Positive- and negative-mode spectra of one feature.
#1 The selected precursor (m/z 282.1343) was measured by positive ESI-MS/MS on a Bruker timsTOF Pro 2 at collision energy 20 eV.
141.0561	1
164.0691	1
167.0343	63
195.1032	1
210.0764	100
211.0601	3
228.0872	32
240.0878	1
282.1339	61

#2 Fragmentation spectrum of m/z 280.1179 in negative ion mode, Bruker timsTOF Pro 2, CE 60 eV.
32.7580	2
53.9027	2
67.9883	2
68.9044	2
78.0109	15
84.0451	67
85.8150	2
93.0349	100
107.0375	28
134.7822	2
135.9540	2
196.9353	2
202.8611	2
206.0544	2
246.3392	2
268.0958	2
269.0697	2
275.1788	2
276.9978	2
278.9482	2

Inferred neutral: 281.1270 from 282.1343 as [M+H]+, 281.1252 from 280.1179 as [M-H]-
Neutral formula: C14H19NO5
Assign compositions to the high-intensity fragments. from the [M-H]- precursor, 107.0375 C6H5NO-; 93.0349 C6H5O-; 84.0451 C4H6NO-; 78.0109 C5H2O-
In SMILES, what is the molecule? CCc1oc(C(=O)N2CCOCCC2C)cc1C(=O)O
